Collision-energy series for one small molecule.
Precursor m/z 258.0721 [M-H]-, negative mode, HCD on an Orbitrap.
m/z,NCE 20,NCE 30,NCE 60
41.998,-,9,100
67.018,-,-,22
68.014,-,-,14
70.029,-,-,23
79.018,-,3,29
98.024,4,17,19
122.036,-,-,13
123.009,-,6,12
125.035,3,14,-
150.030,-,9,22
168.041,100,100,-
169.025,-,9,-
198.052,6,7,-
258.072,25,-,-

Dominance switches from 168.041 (C6H6N3O3-) to 41.998 (CNO-) across the collision energy range.
formula	C9H13N3O6
smiles	NC(=O)c1n[nH]c(C2OC(CO)C(O)C2O)c1O
name	Pyrazofurin
